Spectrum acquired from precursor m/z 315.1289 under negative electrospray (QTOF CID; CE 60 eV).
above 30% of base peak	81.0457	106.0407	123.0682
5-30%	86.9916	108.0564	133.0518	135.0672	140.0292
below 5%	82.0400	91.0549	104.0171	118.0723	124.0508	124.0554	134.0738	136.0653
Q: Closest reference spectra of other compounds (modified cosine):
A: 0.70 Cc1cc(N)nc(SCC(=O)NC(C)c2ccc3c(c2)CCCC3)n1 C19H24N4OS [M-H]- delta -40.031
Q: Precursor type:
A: [M-H]-
Q: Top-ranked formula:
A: C16H20N4OS
Q: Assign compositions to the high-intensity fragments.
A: 140.0292 C5H6N3S-, 108.0564 C5H6N3-, 106.0407 C5H4N3-
Q: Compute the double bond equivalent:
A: 9
Q: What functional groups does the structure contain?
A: amide; thioether; benzene ring; pyrimidine
Q: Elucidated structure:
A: Cc1cc(N)nc(SC(C)C(=O)NCCc2ccccc2)n1
